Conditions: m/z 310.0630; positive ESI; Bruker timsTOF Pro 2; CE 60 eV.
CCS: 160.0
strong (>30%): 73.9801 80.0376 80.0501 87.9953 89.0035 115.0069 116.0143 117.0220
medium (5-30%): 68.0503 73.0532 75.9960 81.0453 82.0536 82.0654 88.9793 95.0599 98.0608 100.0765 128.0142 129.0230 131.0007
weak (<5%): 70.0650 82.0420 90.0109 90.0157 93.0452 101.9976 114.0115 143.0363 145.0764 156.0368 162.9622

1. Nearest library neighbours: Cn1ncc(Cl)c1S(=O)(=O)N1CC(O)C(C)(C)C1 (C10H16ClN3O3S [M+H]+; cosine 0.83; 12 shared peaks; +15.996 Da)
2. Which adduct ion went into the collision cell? [M+H]+
3. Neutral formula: C10H16ClN3O4S
4. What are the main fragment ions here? 117.0220 C4H6ClN2+; 98.0608 C5H8NO+; 82.0654 C5H8N+; 82.0536 C4H6N2+; 81.0453 C4H5N2+; 80.0501 C5H6N+; 80.0376 C4H4N2+; 68.0503 C4H6N+
5. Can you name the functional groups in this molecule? alcohol; methoxy; sulfonamide; pyrrolidine; pyrazole; aryl chloride
6. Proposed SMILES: COC1CC(CO)N(S(=O)(=O)c2c(Cl)cnn2C)C1
